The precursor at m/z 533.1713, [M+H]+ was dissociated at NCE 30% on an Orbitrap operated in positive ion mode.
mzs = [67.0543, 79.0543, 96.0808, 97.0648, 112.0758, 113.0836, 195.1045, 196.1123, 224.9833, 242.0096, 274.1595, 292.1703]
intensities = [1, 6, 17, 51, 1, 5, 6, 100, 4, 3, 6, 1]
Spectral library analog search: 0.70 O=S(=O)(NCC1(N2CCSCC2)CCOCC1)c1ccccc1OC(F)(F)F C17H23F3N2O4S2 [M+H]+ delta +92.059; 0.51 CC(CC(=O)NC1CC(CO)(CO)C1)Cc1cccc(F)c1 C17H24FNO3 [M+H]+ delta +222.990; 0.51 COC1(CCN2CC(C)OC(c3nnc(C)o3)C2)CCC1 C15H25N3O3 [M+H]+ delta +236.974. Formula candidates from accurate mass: C24H32Cl2F2N4OS (-0.3 ppm), C27H27F3N2O4S (-0.6 ppm), C17H32Cl2FN8O4P (-0.9 ppm), C22H39ClFO5PS2 (-1.7 ppm), C25H29FN4O4S2 (+4.9 ppm); 280 CHNOPSFCl formulas within 5 ppm. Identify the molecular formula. C27H27F3N2O4S. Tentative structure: FC(F)(F)Oc1ccc(S(=O)(=O)NC2CCCC(N3c4ccccc4CCc4ccccc43)C2O)cc1. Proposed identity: SMAP-2.
